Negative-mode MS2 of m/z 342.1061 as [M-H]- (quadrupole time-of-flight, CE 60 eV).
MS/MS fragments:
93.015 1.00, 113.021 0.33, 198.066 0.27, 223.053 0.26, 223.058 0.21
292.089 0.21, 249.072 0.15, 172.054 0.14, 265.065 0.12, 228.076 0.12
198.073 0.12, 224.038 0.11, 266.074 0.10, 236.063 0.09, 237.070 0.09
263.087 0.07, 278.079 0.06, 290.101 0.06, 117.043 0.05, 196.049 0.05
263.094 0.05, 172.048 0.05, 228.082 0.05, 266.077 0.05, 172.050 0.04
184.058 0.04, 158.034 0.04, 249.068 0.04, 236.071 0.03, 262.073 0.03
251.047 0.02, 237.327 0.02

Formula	C18H15F2N3O2
Smiles	O=C(Nc1ccc2[nH]c(C3CCCO3)nc2c1)c1c(F)cccc1F
